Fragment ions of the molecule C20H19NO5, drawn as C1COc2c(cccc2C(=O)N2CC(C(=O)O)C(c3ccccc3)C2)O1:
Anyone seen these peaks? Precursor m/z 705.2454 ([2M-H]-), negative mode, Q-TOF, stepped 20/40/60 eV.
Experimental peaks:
# BIG PEAKS, over 30%
352.1199
# MID-SIZE PEAKS, 5 to 30%
117.0709
# SMALL PEAKS, up to 5%
178.0514
Collision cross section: 255.5
